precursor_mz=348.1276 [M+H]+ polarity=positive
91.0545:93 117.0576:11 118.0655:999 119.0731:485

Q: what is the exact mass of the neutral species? 347.1191. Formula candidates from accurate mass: C14H20F2N3O3P (-2.0 ppm), C18H21NO4S (+3.4 ppm), C10H17N7O7 (+4.0 ppm), C19H22FNS2 (+7.4 ppm), C14H14F5N5 (+9.8 ppm); 70 CHNOPSFCl formulas within 10 ppm. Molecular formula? C18H21NO4S. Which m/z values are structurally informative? 91.0545 = benzyl/tropylium. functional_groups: aniline nitrogen, sulfonamide, benzene ring. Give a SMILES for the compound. CCOc1ccc(OCC)c(S(=O)(=O)N2CCc3ccccc32)c1. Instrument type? Bruker timsTOF Pro 2. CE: 60 eV. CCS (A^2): 176.1.
